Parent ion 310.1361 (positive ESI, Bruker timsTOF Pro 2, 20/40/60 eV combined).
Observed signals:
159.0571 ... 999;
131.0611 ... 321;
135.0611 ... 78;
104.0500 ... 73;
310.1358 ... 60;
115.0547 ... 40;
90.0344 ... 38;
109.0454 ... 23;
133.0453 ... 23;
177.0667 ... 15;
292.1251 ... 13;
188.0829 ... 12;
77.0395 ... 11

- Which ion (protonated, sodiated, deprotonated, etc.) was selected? [M+H]+
- Proposed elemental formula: C18H16FN3O
- Putative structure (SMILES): Cc1nc2c(C(=O)NC3CC3c3ccc(F)cc3)cccc2[nH]1
- So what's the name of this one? N-[(1R,2S)-2-(4-fluorophenyl)cyclopropyl]-2-methyl-1H-1,3-benzodiazole-4-carboxamide
